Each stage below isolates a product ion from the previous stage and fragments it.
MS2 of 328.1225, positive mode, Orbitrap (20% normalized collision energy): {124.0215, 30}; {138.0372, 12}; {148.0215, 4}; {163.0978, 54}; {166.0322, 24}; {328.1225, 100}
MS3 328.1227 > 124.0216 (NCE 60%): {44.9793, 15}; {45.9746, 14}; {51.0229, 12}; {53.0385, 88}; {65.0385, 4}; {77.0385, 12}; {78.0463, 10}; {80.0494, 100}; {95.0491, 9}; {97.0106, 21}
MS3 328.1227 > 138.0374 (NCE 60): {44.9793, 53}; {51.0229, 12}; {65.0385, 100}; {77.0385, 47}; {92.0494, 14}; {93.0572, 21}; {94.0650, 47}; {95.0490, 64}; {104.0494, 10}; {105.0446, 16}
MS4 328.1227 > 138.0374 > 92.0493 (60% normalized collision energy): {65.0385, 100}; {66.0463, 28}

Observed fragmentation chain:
C16H18N5OS+ -(C9H10N4O)-> C7H8NS+ -(CH2S)-> C6H6N+
- Adduct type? [M+H]+
- Which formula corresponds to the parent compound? C16H17N5OS
- Elucidated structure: CC(C)c1nnc2ccc(SCC(=O)Nc3ccccc3)nn12
